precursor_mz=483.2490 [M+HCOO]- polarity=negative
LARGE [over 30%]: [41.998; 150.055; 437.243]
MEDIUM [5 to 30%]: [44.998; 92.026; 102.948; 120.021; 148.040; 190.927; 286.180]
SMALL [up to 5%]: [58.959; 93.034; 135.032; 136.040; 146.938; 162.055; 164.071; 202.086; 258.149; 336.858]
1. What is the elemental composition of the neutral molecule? C26H34N2O4
2. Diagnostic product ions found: 41.998 = cyanate
3. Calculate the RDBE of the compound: 11
4. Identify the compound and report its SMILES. COc1ccc(C(=O)NCC2(C)CC(NC(=O)c3ccc(OC)cc3)CC(C)(C)C2)cc1
5. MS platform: Orbitrap ID-X, MSn scans merged into one pseudo-MS2
6. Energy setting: merged NCE 15/20/40/60
